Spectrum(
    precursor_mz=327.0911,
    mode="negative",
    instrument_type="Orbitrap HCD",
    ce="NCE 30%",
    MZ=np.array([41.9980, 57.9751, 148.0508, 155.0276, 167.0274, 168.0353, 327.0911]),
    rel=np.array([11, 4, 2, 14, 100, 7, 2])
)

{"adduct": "[M-H]-", "formula": "C16H16N4O2S", "fragments": "167.0274 C7H7N2OS-, 155.0276 C6H7N2OS-, 41.9980 CNO-", "smiles": "Cc1ccc(-c2noc(CSc3nc(=O)c(C)c(C)[nH]3)n2)cc1"}
